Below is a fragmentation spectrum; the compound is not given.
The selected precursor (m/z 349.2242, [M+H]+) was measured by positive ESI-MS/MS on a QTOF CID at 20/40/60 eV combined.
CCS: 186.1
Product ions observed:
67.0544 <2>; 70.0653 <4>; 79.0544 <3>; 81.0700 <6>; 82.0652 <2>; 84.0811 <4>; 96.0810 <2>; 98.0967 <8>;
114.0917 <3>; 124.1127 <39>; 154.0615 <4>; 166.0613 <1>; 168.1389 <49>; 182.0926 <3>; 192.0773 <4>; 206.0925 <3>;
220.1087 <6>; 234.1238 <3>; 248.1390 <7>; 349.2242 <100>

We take [M+H]+, so the intact neutral weighs 349.2242 - 1.0073 = 348.2169 Da.
Mass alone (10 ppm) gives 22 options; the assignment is C18H28N4O3, error +2.2 ppm, RDBE 7.
Fragments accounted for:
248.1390 C13H18N3O2+, loss of C5H11NO
220.1087 C11H14N3O2+, loss of C7H15NO
192.0773 C9H10N3O2+, loss of C9H19NO
168.1389 C10H18NO+, loss of C8H11N3O2
154.0615 C6H8N3O2+, loss of C12H21NO
124.1127 C8H14N+, loss of C10H15N3O3
98.0967 C6H12N+, loss of C12H17N3O3
81.0700 C6H9+, loss of C12H20N4O3
70.0653 C4H8N+, loss of C14H21N3O3
These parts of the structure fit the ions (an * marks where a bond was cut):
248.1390 *CCC(CC*)Nc1ncc(C(=O)OCC)c(C)n1
192.0773 *C(*)Nc1ncc(C(=O)OCC)c(C)n1
168.1389 *C1CCN(C2CCOCC2)CC1
154.0615 *Nc1ncc(C(=O)O*)c(C)n1
Annotation: CCOC(=O)c1cnc(NC2CCN(C3CCOCC3)CC2)nc1C, C18H28N4O3
